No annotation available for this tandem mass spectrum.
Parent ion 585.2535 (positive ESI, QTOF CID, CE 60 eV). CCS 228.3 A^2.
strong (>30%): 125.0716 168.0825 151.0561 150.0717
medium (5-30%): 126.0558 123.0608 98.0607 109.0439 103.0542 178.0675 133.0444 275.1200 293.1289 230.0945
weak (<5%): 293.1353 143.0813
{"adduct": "[2M+H]+", "formula": "C15H17FN2O3", "smiles": "C1C(=O)NCCC1C(=O)NC1(c2ccccc2F)COC1"}
